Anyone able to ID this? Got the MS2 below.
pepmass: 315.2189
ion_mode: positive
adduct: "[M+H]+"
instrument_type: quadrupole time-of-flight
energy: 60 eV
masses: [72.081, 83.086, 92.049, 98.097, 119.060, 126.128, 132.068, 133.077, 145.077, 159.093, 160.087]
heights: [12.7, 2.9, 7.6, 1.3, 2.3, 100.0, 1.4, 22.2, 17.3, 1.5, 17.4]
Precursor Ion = C18H27N4O+
Fragments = 160.087 C9H10N3+; 133.077 C8H9N2+; 126.128 C8H16N+
Formula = C18H26N4O
Rdbe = 8
Groups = amide; tertiary amine; benzene ring; imidazole
Smiles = CC(C(=O)NCc1nc2ccccc2n1C)N1CCCCCC1
